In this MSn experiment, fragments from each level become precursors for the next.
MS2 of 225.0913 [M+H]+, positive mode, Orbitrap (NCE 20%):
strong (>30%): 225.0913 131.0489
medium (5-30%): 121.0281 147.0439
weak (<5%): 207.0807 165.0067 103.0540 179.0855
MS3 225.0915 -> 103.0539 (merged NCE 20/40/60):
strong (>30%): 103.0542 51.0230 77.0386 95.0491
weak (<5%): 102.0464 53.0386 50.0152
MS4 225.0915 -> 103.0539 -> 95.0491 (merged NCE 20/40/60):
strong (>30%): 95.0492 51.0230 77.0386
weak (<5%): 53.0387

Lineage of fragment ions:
C15H13O2+ -(C7H6O2)-> C8H7+
Suggest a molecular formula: C15H12O2. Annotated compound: 4'-Hydroxychalcone. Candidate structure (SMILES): O=C(C=Cc1ccccc1)c1ccc(O)cc1.
